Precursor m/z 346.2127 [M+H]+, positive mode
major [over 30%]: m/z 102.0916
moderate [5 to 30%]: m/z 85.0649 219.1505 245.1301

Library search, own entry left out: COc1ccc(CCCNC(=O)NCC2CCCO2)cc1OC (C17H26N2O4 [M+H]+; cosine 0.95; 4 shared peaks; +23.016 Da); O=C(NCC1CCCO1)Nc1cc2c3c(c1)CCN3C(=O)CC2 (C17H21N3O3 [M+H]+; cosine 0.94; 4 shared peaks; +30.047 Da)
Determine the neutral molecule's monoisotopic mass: 345.2052
Candidate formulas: C19H27N3O3 (+0.5 ppm), C9H25F2N9O3 (+1.7 ppm), C16H31ClF3NO (+2.3 ppm), C17H32NO4P (-4.3 ppm); 17 CHNOPSFCl formulas within 5 ppm
Elemental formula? C19H27N3O3
Which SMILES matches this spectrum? N1(C(=O)C(C)C)CCCc2ccc(NC(=O)NCC3CCCO3)cc21
Instrument: Orbitrap ID-X
CE: 30% (normalized)
